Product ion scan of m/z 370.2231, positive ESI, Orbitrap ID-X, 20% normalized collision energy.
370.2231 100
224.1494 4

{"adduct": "[M+H]+", "formula": "C20H27N5O2", "rdbe": "10", "smiles": "CCC(C(=O)Nc1ncn(CC(=O)N2CCCCCC2)n1)c1ccccc1"}
